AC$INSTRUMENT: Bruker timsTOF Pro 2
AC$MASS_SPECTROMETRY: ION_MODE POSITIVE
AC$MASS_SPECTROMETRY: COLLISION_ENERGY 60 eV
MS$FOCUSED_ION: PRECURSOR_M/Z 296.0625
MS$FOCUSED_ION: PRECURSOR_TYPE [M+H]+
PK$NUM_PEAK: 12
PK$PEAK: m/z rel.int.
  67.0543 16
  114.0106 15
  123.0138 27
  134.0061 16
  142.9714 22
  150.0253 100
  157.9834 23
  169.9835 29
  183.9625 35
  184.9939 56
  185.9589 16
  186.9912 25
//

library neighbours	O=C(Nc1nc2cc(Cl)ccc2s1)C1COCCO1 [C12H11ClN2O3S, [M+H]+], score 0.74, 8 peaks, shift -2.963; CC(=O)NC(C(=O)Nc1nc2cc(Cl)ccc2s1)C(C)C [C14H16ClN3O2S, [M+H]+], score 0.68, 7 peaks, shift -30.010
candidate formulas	C8H11F2N5O3S (+0.5 ppm), C13H14ClN3OS (+2.1 ppm), C13H8F3N3O2 (-5.6 ppm); 53 CHNOPSFCl formulas within 10 ppm
formula	C13H14ClN3OS
fragments	184.9939 C7H6ClN2S+; 169.9835 C7H5ClNS+; 150.0253 C7H6N2S+
rdbe	8
smiles	O=C1CCCC(CNc2nc3cc(Cl)ccc3s2)N1
